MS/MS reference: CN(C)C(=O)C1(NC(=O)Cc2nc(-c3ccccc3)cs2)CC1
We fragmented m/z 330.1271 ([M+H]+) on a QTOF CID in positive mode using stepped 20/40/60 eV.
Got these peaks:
# TALL (above 30% of base peak)
134.0187; 202.0324; 285.0697
# MEDIUM (5-30%)
91.0543; 129.1026; 147.0266; 174.0373; 204.0301; 257.0744
# SHORT (below 5%)
136.0144; 287.0687
